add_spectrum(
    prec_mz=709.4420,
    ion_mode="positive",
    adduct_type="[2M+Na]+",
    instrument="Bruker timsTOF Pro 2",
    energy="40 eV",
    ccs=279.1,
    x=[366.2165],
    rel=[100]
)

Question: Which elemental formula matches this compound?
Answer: C20H29N3O2
